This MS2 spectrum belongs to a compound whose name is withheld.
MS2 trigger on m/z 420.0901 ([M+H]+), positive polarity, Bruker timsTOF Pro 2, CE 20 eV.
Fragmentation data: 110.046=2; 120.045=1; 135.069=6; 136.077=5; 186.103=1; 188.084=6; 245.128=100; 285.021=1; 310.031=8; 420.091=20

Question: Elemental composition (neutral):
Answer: C18H18ClN5O3S
Question: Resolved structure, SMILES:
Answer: COc1ccccc1N(Cc1nnnn1C1CC1)S(=O)(=O)c1cccc(Cl)c1
